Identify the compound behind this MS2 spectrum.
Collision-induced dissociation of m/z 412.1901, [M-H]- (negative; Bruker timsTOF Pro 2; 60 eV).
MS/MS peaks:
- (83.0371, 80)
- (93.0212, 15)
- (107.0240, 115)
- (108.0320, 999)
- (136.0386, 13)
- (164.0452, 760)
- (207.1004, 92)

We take [M-H]-, so the intact neutral weighs 412.1901 + 1.0073 = 413.1974 Da.
Of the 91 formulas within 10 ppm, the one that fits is C20H24FN7O2 (-0.4 ppm, RDBE 12).
With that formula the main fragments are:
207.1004 C8H11N6O-, loss of C12H12FNO
164.0452 C7H6N3O2-, loss of C13H17FN4
108.0320 C3H2N5-, loss of C17H21FN2O2
Fragments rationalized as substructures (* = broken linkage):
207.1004 *NC(c1nc(-c2nnc[nH]2)no1)C(C)C
164.0452 *C(=O)NC(c1nc(*)no1)C(C)C
Confirmed: CC(C)C(NC(=O)NC1CCC(c2ccc(F)cc2)C1)c1nc(-c2nnc[nH]2)no1 (C20H24FN7O2).
